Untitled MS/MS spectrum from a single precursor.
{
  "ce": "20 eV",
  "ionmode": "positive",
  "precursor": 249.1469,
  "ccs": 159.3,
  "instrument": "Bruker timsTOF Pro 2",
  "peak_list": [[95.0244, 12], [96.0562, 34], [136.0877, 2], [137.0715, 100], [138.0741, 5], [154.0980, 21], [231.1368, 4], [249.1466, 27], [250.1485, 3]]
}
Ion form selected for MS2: [M+H]+. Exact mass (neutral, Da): 248.1386. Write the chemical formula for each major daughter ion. 154.0980 C7H12N3O+, 137.0715 C7H9N2O+, 96.0562 C4H6N3+. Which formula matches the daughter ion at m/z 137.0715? C7H9N2O+. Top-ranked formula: C11H16N6O. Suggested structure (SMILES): CC(NC(=O)c1ccn(C(C)C)n1)c1nc[nH]n1.
